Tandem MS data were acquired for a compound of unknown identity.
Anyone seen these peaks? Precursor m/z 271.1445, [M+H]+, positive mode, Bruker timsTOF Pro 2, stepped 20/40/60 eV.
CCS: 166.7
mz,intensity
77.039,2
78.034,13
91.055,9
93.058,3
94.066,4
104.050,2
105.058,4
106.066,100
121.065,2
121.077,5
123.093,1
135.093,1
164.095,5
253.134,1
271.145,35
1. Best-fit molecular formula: C16H18N2O2
2. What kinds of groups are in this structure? amide, benzene ring, pyridine
3. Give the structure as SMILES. Cc1ccccc1OCC(=O)NCCc1ccccn1
4. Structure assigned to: 2-(2-methylphenoxy)-N-[2-(pyridin-2-yl)ethyl]acetamide
